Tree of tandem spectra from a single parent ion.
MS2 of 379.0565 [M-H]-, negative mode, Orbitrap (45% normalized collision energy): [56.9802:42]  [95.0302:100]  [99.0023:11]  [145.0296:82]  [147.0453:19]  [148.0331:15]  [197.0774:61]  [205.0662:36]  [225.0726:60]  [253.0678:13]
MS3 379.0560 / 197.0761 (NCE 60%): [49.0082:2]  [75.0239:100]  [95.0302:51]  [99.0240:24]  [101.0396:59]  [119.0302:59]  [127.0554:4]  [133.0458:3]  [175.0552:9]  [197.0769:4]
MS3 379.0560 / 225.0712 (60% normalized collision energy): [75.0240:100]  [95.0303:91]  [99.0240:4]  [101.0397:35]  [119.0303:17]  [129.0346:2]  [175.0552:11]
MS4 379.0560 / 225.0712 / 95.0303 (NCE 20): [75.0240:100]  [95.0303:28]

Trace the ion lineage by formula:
C20H12FN2O3S-, minus C6H2N2O3S gives C14H10F-
{"formula": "C20H13FN2O3S", "smiles": "O=C1C(=O)N(c2nccs2)C(c2ccccc2F)C1=C(O)c1ccccc1"}
